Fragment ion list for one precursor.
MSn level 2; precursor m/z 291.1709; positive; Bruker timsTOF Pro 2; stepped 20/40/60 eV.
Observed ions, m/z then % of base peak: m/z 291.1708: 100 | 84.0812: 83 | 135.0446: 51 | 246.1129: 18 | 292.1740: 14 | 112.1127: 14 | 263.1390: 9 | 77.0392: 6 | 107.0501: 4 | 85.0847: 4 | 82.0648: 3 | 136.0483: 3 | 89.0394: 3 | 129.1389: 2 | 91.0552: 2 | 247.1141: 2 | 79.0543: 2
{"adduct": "[M+H]+", "fragments": "246.1129 C14H16NO3+; 135.0446 C8H7O2+; 84.0812 C5H10N+", "neutral_losses": "C2H7N (dimethylamine or ethylamine) to 246.1129", "diagnostic_ions": "91.0552 = benzyl/tropylium; 77.0392 = phenyl", "formula": "C16H22N2O3", "smiles": "CC1C(N(C)C)CCN1C(=O)Cc1cccc(C(=O)O)c1"}
